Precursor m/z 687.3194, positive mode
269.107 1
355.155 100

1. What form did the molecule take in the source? [2M+Na]+
2. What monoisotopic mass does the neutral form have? 332.1649
3. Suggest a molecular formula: C17H21FN4O2
4. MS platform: Bruker timsTOF Pro 2
5. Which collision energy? 40 eV
6. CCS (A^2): 247.0
